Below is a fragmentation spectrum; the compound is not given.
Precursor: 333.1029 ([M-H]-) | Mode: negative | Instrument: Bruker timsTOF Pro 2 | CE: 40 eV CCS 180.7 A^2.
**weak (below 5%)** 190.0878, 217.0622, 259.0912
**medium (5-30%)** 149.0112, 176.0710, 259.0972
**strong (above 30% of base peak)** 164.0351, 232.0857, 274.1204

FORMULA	C15H18N4O3S
GROUPS	methoxy, urea, benzene ring, pyrrolidine
SMILES	COc1ccc(C2CCCN2C(=O)Nc2nncs2)cc1OC
